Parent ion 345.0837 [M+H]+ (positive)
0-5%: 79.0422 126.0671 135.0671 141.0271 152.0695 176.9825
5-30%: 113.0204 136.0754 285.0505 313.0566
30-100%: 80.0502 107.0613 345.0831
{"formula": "C13H14F2N4O3S", "fragments": "313.0566 C12H11F2N4O2S+, 176.9825 C6H3F2O2S+, 113.0204 C6H3F2+", "smiles": "O=S(=O)(c1cccc(F)c1F)N1CC(OC)C(c2c[nH]nn2)C1", "instrument": "Bruker timsTOF Pro 2", "collision_energy": "stepped 20/40/60 eV", "ccs": "172.9"}
